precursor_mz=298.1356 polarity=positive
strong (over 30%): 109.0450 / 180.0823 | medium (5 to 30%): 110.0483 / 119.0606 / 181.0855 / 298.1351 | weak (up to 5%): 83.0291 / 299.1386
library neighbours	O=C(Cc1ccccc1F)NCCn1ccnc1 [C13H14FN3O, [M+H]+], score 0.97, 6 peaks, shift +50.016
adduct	[M+H]+
candidate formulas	C17H16FN3O (+2.0 ppm), C13H22ClF2NO2 (-8.0 ppm), C11H21ClFN3O3 (+9.3 ppm); 27 CHNOPSFCl formulas within 10 ppm
formula	C17H16FN3O
fragments	180.0823 C10H11FNO+; 119.0606 C7H7N2+; 109.0450 C7H6F+
rdbe	11
smiles	O=C(Cc1ccccc1F)NCCn1cnc2ccccc21
instrument	Bruker timsTOF Pro 2
collision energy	20/40/60 eV combined
ccs	162.3
